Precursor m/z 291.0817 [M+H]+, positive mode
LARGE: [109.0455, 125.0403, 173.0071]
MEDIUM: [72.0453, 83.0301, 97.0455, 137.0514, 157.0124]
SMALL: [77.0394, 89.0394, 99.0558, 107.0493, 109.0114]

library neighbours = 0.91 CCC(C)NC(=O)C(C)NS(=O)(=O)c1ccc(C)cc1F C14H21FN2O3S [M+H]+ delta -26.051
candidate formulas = C12H11FN6S (-2.0 ppm), C11H15FN2O4S (+2.6 ppm), C14H11F5O (+4.9 ppm); 55 CHNOPSFCl formulas within 10 ppm
formula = C11H15FN2O4S
precursor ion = C11H16FN2O4S+
smiles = Cc1ccc(S(=O)(=O)NCC(=O)NCCO)c(F)c1
instrument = Bruker timsTOF Pro 2
collision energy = 40 eV
ccs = 164.9
